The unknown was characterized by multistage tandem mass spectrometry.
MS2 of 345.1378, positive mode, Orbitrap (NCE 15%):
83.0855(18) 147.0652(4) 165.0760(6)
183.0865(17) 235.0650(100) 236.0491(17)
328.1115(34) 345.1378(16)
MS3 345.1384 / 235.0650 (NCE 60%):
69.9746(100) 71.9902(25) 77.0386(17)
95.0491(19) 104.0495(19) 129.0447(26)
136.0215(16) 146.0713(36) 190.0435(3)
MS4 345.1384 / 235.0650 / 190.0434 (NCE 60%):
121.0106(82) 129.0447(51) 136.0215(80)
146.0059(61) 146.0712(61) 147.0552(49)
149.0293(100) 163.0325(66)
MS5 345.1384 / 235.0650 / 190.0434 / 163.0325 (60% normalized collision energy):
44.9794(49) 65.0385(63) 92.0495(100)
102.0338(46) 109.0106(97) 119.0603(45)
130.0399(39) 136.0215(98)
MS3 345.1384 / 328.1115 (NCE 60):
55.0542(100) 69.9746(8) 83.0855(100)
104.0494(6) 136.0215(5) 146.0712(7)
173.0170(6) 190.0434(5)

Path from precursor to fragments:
C17H21N4O2S+, minus C7H10O gives C10H11N4OS+, minus CH3NO gives C9H8N3S+, minus CHN gives C8H7N2S+
C17H21N4O2S+, minus H3N gives C17H18N3O2S+
Which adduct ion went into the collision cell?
[M+H]+
What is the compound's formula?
C17H20N4O2S
Can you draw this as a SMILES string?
C1CCCCC1C(=O)Nc1sc(Nc2ccccc2)nc1C(N)=O
